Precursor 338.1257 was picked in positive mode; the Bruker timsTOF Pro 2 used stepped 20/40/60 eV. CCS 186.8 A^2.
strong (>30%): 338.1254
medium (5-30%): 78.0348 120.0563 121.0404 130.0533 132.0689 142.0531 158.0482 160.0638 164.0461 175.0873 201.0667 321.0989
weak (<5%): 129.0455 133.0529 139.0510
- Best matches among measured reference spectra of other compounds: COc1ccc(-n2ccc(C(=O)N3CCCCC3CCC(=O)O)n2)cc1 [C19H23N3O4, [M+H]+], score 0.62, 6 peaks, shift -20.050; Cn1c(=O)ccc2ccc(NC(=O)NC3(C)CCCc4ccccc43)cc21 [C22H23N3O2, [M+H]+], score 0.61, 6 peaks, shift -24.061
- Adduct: [M+H]+
- Formulas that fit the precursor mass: C9H17ClFN9O2 (+1.9 ppm), C17H15N5O3 (+2.8 ppm), C10H23F3N3O2PS (-4.9 ppm); 59 CHNOPSFCl formulas within 10 ppm
- Which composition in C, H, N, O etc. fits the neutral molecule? C17H15N5O3
- Main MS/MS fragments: 321.0989 C17H13N4O3+, 201.0667 C11H9N2O2+, 175.0873 C10H11N2O+, 142.0531 C9H6N2+, 132.0689 C8H8N2+, 130.0533 C8H6N2+, 120.0563 C6H6N3+, 78.0348 C5H4N+
- Double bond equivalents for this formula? 13
- Please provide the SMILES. COc1ccc(-n2ccc(C(=O)Nc3cnccc3C(N)=O)n2)cc1
